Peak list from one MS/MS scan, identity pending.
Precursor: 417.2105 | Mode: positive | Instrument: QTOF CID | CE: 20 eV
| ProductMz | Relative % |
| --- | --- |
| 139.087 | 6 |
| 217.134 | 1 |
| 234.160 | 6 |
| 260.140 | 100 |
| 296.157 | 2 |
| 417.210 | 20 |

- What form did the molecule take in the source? [M+H]+
- Exact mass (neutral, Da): 416.2024
- Determine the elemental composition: C22H26F2N4O2
- Present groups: amide; tertiary amine; urea; benzene ring; piperidine; aryl fluoride
- Can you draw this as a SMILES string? C1CC(NC(=O)NC(C)c2ccc(F)c(F)c2)CCN1CC(=O)Nc1ccccc1
- What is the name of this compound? 2-[4-({[1-(3,4-difluorophenyl)ethyl]carbamoyl}amino)piperidin-1-yl]-N-phenylacetamide
